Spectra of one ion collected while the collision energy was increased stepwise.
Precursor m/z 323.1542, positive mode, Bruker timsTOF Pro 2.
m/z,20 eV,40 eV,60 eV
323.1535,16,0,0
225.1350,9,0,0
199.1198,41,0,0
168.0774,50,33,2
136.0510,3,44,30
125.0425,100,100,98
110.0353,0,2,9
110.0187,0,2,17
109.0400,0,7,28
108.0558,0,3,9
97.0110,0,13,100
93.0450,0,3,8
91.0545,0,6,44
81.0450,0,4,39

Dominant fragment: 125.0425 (C7H9S+) at low energy, 97.0110 (C5H5S+) at high energy.
1. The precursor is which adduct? [M+H]+
2. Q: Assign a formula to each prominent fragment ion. 199.1198 C8H15N4O2+; 168.0774 C7H10N3O2+; 136.0510 C6H6N3O+; 125.0425 C7H9S+; 110.0187 C6H6S+; 109.0400 C5H5N2O+; 97.0110 C5H5S+; 81.0450 C4H5N2+
3. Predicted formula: C15H22N4O2S
4. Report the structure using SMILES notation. COCCn1cc(NC(=O)N(C)C(C)c2ccc(C)s2)cn1
